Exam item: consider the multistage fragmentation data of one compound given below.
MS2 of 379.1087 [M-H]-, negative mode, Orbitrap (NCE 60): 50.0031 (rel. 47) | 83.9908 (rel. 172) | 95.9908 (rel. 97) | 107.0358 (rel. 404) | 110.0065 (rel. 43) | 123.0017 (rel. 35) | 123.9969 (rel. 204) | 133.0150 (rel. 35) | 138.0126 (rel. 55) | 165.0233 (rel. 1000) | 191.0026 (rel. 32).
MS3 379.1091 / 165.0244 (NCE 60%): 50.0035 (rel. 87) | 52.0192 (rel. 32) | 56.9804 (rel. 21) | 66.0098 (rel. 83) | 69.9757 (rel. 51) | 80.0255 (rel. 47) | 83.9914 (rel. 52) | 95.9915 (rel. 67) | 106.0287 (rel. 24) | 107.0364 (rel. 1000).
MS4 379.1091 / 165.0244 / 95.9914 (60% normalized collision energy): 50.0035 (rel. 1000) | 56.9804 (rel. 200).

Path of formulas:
C17H15N8OS-, minus C11H10N4O gives C6H5N4S-
{"formula": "C17H16N8OS", "smiles": "O=C(NCc1ccccc1Cn1cncn1)Nc1cn[nH]c1-c1nccs1"}
